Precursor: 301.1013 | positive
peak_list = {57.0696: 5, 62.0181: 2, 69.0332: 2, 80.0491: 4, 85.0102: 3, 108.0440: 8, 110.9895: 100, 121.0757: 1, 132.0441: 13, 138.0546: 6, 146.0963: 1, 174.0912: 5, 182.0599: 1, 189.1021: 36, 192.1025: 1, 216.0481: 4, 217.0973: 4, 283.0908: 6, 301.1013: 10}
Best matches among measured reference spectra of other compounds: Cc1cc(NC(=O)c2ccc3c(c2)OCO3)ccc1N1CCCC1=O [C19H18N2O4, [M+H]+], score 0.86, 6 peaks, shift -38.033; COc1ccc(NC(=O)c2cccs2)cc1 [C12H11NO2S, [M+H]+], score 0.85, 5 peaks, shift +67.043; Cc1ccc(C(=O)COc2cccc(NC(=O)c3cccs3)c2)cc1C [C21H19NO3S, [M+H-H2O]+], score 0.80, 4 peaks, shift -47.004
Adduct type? [M+H]+
Exact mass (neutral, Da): 300.0932
Candidate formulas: C11H11F3N6O (-2.1 ppm), C16H16N2O2S (+2.6 ppm), C21H13FO (-3.4 ppm), C15H21ClO2S (-3.5 ppm), C14H18FO4P (+4.5 ppm); 23 CHNOPSFCl formulas within 5 ppm
Formula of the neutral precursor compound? C16H16N2O2S
Fragment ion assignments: 283.0908 C16H15N2OS+; 217.0973 C12H13N2O2+; 216.0481 C12H10NOS+; 189.1021 C11H13N2O+; 174.0912 C11H12NO+; 132.0441 C8H6NO+; 110.9895 C5H3OS+; 57.0696 C4H9+
Characteristic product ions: 57.0696 = butyl cation
Which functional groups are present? amide; lactam; benzene ring; thiophene
Top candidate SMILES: Cc1cc(NC(=O)c2ccsc2)ccc1N1CCCC1=O
MS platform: Orbitrap ID-X
Energy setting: NCE 45%
